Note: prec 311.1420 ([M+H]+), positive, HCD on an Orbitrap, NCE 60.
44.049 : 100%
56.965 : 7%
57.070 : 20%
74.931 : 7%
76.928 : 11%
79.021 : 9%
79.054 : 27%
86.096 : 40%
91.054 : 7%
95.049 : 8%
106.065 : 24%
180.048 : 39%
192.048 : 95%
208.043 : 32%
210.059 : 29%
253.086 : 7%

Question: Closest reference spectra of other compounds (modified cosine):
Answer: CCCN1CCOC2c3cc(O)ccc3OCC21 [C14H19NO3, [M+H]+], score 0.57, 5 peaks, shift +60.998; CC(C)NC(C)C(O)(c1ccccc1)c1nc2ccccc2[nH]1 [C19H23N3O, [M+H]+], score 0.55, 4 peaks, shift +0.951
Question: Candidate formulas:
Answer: C15H22N2O3S (-1.3 ppm), C12H20F2N2O5 (+2.2 ppm), C15H19F5O (-2.8 ppm), C8H19FN8O2S (+3.7 ppm); 19 CHNOPSFCl formulas within 5 ppm
Question: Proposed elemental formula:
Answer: C15H22N2O3S
Question: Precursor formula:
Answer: C15H23N2O3S+
Question: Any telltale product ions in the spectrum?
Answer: 57.070 = butyl cation
Question: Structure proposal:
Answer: CCCCNCC(=O)Nc1sc2c(c1C(=O)O)CCCC2
